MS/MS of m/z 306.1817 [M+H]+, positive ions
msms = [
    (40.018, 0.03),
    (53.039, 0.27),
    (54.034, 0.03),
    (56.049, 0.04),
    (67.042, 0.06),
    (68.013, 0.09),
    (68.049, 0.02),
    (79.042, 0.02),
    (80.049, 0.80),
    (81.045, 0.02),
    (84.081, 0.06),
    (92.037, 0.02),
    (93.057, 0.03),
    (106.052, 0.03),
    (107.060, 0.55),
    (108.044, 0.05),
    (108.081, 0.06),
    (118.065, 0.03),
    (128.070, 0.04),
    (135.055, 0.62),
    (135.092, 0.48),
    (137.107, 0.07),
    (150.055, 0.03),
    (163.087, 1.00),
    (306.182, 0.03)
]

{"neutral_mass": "305.1739", "formula": "C16H23N3O3", "rdbe": "7", "smiles": "CCn1cc(C(=O)N2CCCCC2CC(=O)O)c(C2CC2)n1", "instrument": "Orbitrap ID-X, MSn scans merged into one pseudo-MS2", "collision_energy": "stepped or merged NCE 20/30/40/60"}
